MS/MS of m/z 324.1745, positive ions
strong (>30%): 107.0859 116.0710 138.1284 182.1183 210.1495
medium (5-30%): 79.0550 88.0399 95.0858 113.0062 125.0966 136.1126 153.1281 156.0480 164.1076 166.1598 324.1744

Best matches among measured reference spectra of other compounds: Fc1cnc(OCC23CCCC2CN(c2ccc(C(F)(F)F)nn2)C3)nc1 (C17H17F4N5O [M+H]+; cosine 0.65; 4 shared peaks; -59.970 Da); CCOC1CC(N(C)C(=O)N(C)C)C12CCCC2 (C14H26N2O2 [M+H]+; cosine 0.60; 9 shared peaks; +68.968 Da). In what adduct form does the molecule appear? [M+H]+. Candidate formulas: C14H19F2N7 (+0.7 ppm), C16H25N3O2S (+1.5 ppm), C14H24F3N3S (+9.0 ppm); 28 CHNOPSFCl formulas within 10 ppm. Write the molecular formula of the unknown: C16H25N3O2S. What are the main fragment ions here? 210.1495 C12H20NO2+; 182.1183 C10H16NO2+; 138.1284 C9H16N+. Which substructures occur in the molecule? amide. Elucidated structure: C(=O)(c1snnc1CC)N(C)C1CC(OCC)C12CCCC2. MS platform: Bruker timsTOF Pro 2. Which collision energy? 20 eV. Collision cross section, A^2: 174.6.
